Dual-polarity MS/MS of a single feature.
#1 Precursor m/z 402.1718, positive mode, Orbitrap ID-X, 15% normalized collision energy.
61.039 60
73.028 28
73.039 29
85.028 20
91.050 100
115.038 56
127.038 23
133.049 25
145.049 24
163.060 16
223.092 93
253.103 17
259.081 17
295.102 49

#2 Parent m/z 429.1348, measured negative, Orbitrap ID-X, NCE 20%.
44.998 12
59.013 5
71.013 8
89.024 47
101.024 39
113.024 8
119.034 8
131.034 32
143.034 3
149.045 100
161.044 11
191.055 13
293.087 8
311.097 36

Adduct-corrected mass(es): 384.1380 from 402.1718 as [M+NH4]+, 384.1366 from 429.1348 as [M+HCOO]-.
1. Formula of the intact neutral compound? C13H24N2O11
2. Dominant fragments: from the [M+NH4]+ precursor, 295.102 C11H19O9+; 223.092 C7H15N2O6+; 115.038 C5H7O3+; 91.050 C2H7N2O2+; 61.039 CH5N2O+
3. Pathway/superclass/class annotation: Alkaloids; Pseudoalkaloids; Azo and Azoxy alkaloids
4. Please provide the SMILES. C[N+]([O-])=NCOC1OC(COC2OCC(O)C(O)C2O)C(O)C(O)C1O
5. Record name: Macrozamin
6. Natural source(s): Cycas revoluta, Cycas media
